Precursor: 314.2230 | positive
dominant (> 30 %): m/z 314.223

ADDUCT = [M+H]+
NEUTRAL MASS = 313.2154
CANDIDATE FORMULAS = C19H27N3O (+1.0 ppm), C9H25F2N9O (+2.3 ppm), C16H28FN3O2 (-2.7 ppm), C18H32ClNO (-4.8 ppm); 7 CHNOPSFCl formulas within 5 ppm
FORMULA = C19H27N3O
INSTRUMENT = Orbitrap ID-X
COLLISION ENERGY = NCE 20%
